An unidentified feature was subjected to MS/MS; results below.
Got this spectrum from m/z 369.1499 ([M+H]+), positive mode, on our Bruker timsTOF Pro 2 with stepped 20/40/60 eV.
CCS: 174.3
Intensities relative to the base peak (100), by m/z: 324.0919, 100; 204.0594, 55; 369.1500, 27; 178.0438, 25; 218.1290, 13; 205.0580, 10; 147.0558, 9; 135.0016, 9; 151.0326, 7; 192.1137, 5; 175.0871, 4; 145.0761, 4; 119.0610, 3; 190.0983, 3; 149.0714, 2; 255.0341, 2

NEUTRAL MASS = 368.1419
PRECURSOR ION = C18H21N6OS+
FRAGMENTS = 324.0919 C16H14N5OS+, 218.1290 C12H16N3O+, 204.0594 C10H10N3S+, 178.0438 C8H8N3S+, 147.0558 C8H7N2O+
NEUTRAL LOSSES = C2H7N (dimethylamine or ethylamine) to 324.0919
FORMULA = C18H20N6OS
RDBE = 12
GROUPS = amide, aniline nitrogen, pyridine, piperazine, thiophene, pyrimidine
SMILES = CCNC(=O)c1ccc(N2CCN(c3ncnc4sccc34)CC2)nc1
